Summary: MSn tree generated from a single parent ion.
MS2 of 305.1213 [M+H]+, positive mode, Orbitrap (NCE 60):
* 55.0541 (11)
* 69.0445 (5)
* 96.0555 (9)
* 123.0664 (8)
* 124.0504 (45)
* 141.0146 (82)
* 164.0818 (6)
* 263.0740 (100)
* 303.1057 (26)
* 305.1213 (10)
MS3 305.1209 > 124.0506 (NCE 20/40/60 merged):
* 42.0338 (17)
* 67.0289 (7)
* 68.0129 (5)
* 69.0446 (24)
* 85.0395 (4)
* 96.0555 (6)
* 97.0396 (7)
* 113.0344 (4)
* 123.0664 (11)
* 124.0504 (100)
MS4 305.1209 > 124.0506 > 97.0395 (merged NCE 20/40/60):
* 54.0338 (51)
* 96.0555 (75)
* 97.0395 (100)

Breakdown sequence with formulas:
C15H15F2N4O+ -(C10H9F2N)-> C5H6N3O+ -(CHN)-> C4H5N2O+
Question: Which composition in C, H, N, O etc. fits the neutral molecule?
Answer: C15H14F2N4O
Question: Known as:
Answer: 3,5-DIFLUORO-N-[2-(PYRROLIDIN-1-YL)PYRIMIDIN-5-YL]BENZAMIDE
Question: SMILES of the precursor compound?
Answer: O=C(Nc1cnc(N2CCCC2)nc1)c1cc(F)cc(F)c1
